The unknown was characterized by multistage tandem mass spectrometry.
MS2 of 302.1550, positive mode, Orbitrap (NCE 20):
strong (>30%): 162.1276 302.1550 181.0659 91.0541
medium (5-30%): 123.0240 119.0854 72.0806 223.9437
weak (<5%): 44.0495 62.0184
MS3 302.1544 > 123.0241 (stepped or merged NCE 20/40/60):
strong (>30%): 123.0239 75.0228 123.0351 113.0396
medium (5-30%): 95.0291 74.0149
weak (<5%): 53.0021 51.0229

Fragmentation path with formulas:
C18H21FNO2+ -(C11H17NO)-> C7H4FO+
Q: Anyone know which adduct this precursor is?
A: [M+H]+
Q: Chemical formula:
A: C18H20FNO2
Q: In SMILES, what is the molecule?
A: CC(CN(C)Cc1ccccc1)OC(=O)c1ccc(F)cc1
Q: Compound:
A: 1-[benzyl(methyl)amino]propan-2-yl 4-fluorobenzoate
